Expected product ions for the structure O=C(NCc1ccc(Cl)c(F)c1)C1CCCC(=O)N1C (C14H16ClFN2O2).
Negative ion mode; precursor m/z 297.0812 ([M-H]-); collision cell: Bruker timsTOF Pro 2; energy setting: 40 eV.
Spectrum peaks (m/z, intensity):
mz: [81.0344, 83.0499, 108.9825, 108.9854, 112.0773, 128.0136, 128.9916, 148.0187, 156.0007, 183.9961, 223.0390, 297.0799]
intensity: [71, 79, 3, 10, 18, 8, 100, 8, 11, 13, 3, 14]
Ion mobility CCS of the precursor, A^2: 169.4
